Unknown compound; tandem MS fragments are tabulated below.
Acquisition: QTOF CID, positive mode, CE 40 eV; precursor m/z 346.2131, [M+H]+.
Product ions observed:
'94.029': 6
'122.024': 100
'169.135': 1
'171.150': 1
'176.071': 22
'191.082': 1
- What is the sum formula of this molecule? C19H27N3O3
- List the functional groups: amide; alcohol; tertiary amine; pyridine; piperazine
- Predicted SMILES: O=C(c1ccc(OCC2CC2)nc1)N1CCN(C2CCCC2O)CC1
